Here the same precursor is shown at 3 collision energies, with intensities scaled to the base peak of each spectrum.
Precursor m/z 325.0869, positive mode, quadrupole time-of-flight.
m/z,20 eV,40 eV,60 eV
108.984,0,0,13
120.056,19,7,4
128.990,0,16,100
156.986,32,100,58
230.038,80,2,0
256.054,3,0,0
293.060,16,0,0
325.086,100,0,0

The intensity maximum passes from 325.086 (C14H15ClFN4O2+) at low energy to 128.990 (C6H3ClF+) at high energy.
adduct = [M+H]+
formula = C14H14ClFN4O2
smiles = COC1CC(c2ncn[nH]2)N(C(=O)c2cc(F)cc(Cl)c2)C1
